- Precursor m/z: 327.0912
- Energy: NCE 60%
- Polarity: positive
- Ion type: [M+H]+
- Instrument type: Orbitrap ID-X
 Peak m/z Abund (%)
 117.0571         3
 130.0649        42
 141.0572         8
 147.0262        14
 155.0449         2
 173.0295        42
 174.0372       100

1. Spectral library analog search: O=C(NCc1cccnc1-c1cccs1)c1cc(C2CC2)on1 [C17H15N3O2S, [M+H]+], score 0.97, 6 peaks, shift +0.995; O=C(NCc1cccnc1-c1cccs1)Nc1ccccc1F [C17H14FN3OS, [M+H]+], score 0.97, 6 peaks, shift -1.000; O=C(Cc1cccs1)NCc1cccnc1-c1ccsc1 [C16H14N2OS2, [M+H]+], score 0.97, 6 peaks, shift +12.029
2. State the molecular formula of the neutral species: C16H14N4O2S
3. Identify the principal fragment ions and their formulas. 174.0372 C10H8NS+, 173.0295 C10H7NS+
4. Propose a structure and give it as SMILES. Cn1nc(C(=O)NCc2cccnc2-c2cccs2)ccc1=O
